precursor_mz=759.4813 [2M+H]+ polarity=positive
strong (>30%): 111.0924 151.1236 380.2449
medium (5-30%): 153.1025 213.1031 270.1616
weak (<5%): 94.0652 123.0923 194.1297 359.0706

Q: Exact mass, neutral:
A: 379.2372
Q: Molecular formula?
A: C22H29N5O
Q: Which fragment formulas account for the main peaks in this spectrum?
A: 380.2449 C22H30N5O+, 270.1616 C16H20N3O+, 213.1031 C13H13N2O+, 194.1297 C10H16N3O+, 153.1025 C8H13N2O+, 151.1236 C9H15N2+, 111.0924 C6H11N2+
Q: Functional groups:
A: urea; benzene ring; indole; pyrazole
Q: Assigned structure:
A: CCC(NC(=O)N1CCCn2c(cc3ccccc32)C1)c1c(C)nn(C)c1C
Q: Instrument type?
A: Bruker timsTOF Pro 2
Q: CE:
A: stepped 20/40/60 eV
Q: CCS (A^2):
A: 267.4
